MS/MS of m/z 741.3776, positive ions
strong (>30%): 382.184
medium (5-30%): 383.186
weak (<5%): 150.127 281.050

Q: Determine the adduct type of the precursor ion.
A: [2M+Na]+
Q: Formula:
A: C16H24F3N5O
Q: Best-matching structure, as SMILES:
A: CC1(C)CCCN(C(=O)NCCNc2nccc(C(F)(F)F)n2)CC1
Q: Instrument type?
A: Bruker timsTOF Pro 2
Q: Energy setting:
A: 60 eV
Q: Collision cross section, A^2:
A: 248.3
